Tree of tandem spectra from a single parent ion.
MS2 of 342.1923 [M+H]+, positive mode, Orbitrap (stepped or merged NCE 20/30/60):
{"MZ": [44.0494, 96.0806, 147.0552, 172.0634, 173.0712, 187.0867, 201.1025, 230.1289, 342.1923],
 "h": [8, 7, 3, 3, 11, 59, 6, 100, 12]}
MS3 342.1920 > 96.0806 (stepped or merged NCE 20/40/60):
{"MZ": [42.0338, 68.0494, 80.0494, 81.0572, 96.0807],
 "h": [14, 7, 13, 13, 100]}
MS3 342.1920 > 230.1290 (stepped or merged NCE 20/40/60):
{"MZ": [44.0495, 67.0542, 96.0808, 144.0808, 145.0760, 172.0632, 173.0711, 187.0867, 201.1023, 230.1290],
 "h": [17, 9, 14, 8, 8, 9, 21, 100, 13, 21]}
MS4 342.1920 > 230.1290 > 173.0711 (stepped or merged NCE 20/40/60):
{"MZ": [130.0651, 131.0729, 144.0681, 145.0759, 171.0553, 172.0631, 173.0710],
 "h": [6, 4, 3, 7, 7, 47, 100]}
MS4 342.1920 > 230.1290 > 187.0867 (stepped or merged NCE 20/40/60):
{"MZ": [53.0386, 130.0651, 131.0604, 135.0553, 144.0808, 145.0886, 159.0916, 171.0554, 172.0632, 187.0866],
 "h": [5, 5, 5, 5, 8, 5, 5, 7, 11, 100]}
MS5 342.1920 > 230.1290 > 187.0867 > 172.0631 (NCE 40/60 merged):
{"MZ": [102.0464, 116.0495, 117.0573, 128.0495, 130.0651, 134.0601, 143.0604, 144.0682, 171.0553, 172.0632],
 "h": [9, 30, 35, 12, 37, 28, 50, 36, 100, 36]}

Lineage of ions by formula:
C18H24N5O2+ -(C12H14N4O2)-> C6H10N+
C18H24N5O2+ -(C5H8N2O)-> C13H16N3O+ -(C3H7N)-> C10H9N2O+
C18H24N5O2+ -(C5H8N2O)-> C13H16N3O+ -(C2H5N)-> C11H11N2O+ -(CH3)-> C10H8N2O+
FORMULA	C18H23N5O2
SMILES	CC(C)c1noc(CN2CCC(n3c(=O)[nH]c4ccccc43)CC2)n1
